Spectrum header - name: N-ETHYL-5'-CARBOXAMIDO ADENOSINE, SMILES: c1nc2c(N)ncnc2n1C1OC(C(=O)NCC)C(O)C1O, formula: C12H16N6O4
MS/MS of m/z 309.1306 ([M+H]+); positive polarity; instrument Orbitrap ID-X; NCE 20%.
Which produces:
peak_mz  Relative intensity %
309.1306  16
264.0727  8
174.0761  7
136.0617  100
85.0283  13
